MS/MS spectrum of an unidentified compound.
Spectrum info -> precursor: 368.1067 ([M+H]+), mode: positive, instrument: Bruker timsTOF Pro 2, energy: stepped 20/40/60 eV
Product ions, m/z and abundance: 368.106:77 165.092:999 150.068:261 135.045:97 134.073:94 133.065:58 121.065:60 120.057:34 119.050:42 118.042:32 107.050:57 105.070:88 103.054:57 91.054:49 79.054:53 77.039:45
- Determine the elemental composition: C18H19ClFNO4
- What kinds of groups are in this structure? amide; methoxy; benzene ring; aryl fluoride; aryl chloride
- Candidate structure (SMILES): c1(OC)cc(CCNC(=O)COc2ccc(F)c(Cl)c2)ccc1OC
